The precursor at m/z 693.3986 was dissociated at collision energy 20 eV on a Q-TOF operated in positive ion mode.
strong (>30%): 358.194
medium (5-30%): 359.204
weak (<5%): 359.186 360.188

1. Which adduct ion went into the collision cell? [2M+Na]+
2. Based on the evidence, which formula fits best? C18H29N3OS
